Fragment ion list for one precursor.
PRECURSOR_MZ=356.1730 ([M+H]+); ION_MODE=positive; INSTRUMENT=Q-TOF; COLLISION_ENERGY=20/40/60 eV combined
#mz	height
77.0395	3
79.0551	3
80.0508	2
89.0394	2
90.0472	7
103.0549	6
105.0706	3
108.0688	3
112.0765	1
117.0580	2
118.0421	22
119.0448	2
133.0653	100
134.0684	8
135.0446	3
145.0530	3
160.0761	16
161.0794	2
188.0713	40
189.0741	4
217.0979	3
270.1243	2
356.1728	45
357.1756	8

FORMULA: C18H21N5O3
GROUPS: methoxy; tertiary amine; benzene ring; pyrrolidine
SMILES: COc1ccc(-c2nc(CN3CC(OC)C(c4c[nH]nn4)C3)co2)cc1
